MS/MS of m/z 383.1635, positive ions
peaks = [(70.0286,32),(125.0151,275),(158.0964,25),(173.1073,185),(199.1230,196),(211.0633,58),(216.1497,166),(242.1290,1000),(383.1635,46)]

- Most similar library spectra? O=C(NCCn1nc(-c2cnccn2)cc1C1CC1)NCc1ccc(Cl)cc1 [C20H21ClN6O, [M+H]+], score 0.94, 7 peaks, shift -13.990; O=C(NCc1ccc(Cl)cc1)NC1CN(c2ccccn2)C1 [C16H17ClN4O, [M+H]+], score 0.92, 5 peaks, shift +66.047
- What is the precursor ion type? [M+H]+
- Monoisotopic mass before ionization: 382.1560
- What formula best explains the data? C21H23ClN4O
- Interpreted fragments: 242.1290 C14H16N3O+; 199.1230 C13H15N2+; 125.0151 C7H6Cl+
- Anything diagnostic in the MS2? 125.0151 = chlorobenzyl
- SMILES: c1(C)c(-c2ccccc2)c(C)nn1CCNC(=O)NCc1ccc(Cl)cc1
- Instrument: Orbitrap ID-X
- Energy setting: stepped or merged NCE 20/30/60
